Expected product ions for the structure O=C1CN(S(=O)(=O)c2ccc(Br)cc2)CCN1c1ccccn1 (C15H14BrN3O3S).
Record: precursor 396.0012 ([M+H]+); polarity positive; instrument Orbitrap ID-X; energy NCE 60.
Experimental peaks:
HIGH, above 30% of base peak: 121.0760
MID, 5-30%: 96.0443; 107.0604; 119.0604; 133.0761; 182.9554; 218.9112
LOW, below 5%: 94.0525; 94.0651; 106.0651; 120.0557; 120.0682; 121.0397; 148.0870; 172.9598; 176.0821
